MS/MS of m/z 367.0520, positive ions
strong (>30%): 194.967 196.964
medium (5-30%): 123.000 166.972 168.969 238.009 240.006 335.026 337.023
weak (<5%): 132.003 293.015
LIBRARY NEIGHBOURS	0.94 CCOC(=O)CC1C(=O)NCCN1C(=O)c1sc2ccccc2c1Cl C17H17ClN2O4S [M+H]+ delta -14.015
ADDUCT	[M+H]+
FORMULA	C16H15ClN2O4S
FRAGMENTS	335.026 C15H12ClN2O3S+; 194.967 C9H4ClOS+; 166.972 C8H4ClS+
NEUTRAL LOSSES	CH4O (methanol) to 335.026
SMILES	COC(=O)CC1C(=O)NCCN1C(=O)c1sc2ccccc2c1Cl
INSTRUMENT	Bruker timsTOF Pro 2
COLLISION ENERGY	20/40/60 eV combined
CCS	181.1
